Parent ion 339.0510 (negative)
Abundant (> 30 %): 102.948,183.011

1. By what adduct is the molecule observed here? [M-H]-
2. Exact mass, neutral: 340.0583
3. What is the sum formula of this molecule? C18H12O7
4. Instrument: Orbitrap ID-X
5. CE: NCE 60
